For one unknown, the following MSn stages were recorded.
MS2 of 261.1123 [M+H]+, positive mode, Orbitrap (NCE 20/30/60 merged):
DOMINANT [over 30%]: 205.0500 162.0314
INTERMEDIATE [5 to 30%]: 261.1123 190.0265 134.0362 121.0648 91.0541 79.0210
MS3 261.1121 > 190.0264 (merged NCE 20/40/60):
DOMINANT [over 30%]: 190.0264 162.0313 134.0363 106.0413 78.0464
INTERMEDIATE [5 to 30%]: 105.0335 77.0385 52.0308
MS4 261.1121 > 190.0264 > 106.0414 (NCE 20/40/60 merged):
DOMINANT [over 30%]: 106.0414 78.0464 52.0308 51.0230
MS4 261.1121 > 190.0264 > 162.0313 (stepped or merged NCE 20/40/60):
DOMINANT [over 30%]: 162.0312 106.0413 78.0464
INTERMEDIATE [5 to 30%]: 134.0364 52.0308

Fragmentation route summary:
C15H17O4+ -(C5H11)-> C10H6O4+ -(CO)-> C9H6O3+
{"formula": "C15H16O4", "name": "Cedrelopsin", "smiles": "COc1cc2ccc(=O)oc2c(CC=C(C)C)c1O", "reported_from": "Clausena excavata, Cedrelopsis grevei"}
